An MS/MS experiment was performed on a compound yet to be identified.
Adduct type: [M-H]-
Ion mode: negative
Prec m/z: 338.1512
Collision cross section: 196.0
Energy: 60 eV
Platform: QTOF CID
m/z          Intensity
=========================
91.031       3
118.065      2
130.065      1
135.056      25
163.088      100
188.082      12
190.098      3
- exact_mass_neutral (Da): 339.1583
- The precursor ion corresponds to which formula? C19H20N3O3-
- Assigned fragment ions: 188.082 C10H10N3O-; 163.088 C9H11N2O-; 135.056 C7H7N2O-
- Suggest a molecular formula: C19H21N3O3
- Groups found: amide, alcohol, benzene ring, pyrrolidine
- Translate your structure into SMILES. O=C(NC1c2ccccc2CC1O)c1c[nH]c(C(=O)N2CCCC2)c1
